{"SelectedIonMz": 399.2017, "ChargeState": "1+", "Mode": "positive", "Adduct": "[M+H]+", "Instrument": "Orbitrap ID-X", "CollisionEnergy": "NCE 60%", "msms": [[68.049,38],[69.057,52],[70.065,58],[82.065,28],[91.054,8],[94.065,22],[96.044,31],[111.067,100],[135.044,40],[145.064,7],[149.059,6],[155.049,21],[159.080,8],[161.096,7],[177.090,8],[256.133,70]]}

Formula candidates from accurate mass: C15H27N8O3P (+0.1 ppm), C21H26N4O4 (-2.5 ppm), C10H27F4N8O2P (+3.4 ppm); 47 CHNOPSFCl formulas within 5 ppm. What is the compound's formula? C21H26N4O4. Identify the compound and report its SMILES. CC(=O)Nc1cnn(C2CCN(C(=O)COc3cccc4c3OC(C)(C)C4)C2)c1.
